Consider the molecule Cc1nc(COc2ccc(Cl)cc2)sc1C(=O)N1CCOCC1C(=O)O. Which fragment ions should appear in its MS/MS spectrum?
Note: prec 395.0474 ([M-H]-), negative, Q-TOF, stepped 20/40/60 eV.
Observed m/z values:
126.996; 100 [C6H4ClO-] / 166.007; 14
202.034; 2 [C11H8NOS-] / 238.010; 41 [C11H9ClNOS-]
281.999; 17 / 395.047; 9 [C17H16ClN2O5S-]
